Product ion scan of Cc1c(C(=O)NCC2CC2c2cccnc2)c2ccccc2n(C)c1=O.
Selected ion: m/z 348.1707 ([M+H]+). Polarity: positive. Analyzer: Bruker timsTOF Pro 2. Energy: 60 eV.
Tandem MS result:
117.058:1.00
130.066:0.66
118.065:0.45
144.081:0.43
115.055:0.25
103.054:0.14
132.081:0.13
172.076:0.11
91.054:0.07
90.046:0.07
173.082:0.06
77.038:0.06
Collision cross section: 187.2
